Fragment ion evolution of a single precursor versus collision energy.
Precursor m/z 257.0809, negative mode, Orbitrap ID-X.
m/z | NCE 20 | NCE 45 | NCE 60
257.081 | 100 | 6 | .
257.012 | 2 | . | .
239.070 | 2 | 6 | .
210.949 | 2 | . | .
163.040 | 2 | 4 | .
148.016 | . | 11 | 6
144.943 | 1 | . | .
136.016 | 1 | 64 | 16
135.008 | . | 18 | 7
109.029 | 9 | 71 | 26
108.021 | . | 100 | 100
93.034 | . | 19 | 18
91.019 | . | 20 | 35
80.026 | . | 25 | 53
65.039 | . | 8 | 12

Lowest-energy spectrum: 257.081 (C15H13O4-) on top. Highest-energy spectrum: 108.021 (C6H4O2-) on top.
State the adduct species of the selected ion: [M-H]-
Peak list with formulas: 148.016 C8H4O3-, 136.016 C7H4O3-, 135.008 C7H3O3-, 109.029 C6H5O2-, 108.021 C6H4O2-, 93.034 C6H5O-, 91.019 C6H3O-, 80.026 C5H4O-
Give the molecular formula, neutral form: C15H14O4
Which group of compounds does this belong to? Phenylpropanoids and polyketides > Alpha-methyldeoxybenzoin flavonoids
Can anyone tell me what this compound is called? O-Desmethylangolensin
Proposed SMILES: CC(C(=O)c1ccc(O)cc1O)c1ccc(O)cc1
